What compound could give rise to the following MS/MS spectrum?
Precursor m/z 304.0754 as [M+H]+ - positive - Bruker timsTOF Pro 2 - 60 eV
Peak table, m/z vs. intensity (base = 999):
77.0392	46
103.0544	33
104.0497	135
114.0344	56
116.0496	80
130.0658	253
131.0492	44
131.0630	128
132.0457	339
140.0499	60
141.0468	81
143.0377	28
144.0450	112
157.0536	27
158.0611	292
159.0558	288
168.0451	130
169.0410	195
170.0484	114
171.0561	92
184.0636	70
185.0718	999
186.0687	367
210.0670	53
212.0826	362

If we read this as [M+H]+, the neutral should be 304.0754 - 1.0073 = 303.0681 Da.
Tolerance 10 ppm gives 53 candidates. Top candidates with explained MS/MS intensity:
C14H13N3O3S +1.2 ppm, 100%
C9H8F3N7O2 -3.4 ppm, 100%
C16H14ClNO3 +6.3 ppm, 100%
Both C14H13N3O3S and C9H8F3N7O2 account for the product ions equally. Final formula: C14H13N3O3S (+1.2 ppm, RDBE 10).
Breaking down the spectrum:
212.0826 C12H10N3O+, loss of C2H4O2S
210.0670 C12H8N3O+, loss of C2H6O2S
171.0561 C10H7N2O+, loss of C4H7NO2S
170.0484 C10H6N2O+, loss of C4H8NO2S
169.0410 C10H5N2O+, loss of C4H9NO2S
77.0392 C6H5+, loss of C8H9N3O3S; phenyl
Matched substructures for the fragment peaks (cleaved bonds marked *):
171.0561 *c1ncnc2c1oc1ccccc12
170.0484 *c1ncnc2c1oc1ccccc12
169.0410 *c1ncnc2c1oc1ccccc12
It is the C14H13N3O3S compound drawn as n1cnc2c(oc3ccccc32)c1NC1CCS(=O)(=O)C1.
